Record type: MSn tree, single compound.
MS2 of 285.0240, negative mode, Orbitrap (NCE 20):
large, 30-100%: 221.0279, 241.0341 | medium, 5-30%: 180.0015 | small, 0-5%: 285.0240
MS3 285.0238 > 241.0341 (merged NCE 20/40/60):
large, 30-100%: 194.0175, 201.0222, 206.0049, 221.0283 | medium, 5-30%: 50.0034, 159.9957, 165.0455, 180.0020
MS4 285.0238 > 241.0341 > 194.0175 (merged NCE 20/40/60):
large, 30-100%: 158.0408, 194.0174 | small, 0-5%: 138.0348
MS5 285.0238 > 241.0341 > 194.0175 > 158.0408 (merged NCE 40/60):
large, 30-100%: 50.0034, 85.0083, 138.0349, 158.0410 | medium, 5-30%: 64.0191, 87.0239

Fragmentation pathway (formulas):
C12H8ClF2N2O2- -(CO2)-> C11H8ClF2N2- -(CH2FN)-> C10H6ClFN- -(ClH)-> C10H5FN-
Adduct: [M-H]-. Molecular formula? C12H9ClF2N2O2. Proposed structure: c1ccc(-n2nc(C)c(C(=O)O)c2C(F)F)cc1Cl. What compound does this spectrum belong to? 1-(3-chlorophenyl)-5-(difluoromethyl)-3-methyl-1H-pyrazole-4-carboxylic acid.
